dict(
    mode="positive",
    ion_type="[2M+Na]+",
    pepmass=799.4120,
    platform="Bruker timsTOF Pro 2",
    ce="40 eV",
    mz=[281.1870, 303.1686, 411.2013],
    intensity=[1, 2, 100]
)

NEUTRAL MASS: 388.2111
PRECURSOR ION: C40H56N8NaO8+
FORMULA: C20H28N4O4
RDBE: 9
GROUPS: amide, tertiary amine, piperidine, morpholine, furan
SMILES: O=C(CCc1nc(-c2ccco2)no1)N1CCC(CCN2CCOCC2)CC1
NAME: 3-[3-(furan-2-yl)-1,2,4-oxadiazol-5-yl]-1-{4-[2-(morpholin-4-yl)ethyl]piperidin-1-yl}propan-1-one
